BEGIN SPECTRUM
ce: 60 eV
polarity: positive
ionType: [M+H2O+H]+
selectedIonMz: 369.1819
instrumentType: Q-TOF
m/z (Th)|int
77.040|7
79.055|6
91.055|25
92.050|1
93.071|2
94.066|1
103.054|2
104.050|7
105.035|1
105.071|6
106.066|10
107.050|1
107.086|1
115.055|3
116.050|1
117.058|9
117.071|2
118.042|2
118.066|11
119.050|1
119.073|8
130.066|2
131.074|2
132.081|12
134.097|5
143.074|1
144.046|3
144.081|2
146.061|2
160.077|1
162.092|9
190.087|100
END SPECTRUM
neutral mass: 350.1630
formula: C21H22N2O3
fragments: 190.087 C11H12NO2+, 132.081 C9H10N+, 118.066 C8H8N+, 106.066 C7H8N+, 91.055 C7H7+
smiles: O=C1C2C3C=CC(C3)C2C(=O)N1CC(=O)N1CCCCc2ccccc21
